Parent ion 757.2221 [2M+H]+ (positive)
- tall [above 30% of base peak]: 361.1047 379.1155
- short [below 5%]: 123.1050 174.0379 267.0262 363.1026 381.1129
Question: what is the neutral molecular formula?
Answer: C18H22N2O3S2
Question: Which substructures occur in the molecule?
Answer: alcohol; sulfonamide; benzene ring; piperidine; thiazole
Question: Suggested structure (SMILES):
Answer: Cc1csc(-c2cccc(S(=O)(=O)N3CC4CCCC(C3)C4O)c2)n1
Question: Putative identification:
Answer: 3-[3-(4-methyl-1,3-thiazol-2-yl)benzenesulfonyl]-3-azabicyclo[3.3.1]nonan-9-ol
Question: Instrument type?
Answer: Bruker timsTOF Pro 2
Question: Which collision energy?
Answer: stepped 20/40/60 eV
Question: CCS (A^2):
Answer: 253.2
